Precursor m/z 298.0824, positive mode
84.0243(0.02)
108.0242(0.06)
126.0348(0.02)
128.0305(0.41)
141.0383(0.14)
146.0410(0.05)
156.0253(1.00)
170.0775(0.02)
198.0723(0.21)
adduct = [M+H]+
formula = C13H13F2N3OS
fragments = 198.0723 C10H10F2NO+; 156.0253 C7H4F2NO+; 141.0383 C7H5F2N+; 128.0305 C6H4F2N+; 108.0242 C6H3FN+
groups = amide; aniline nitrogen; benzene ring; thiazole; aryl fluoride
smiles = CCCNc1c(F)cc(C(=O)Nc2nccs2)cc1F
instrument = Orbitrap ID-X
collision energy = 60% (normalized)
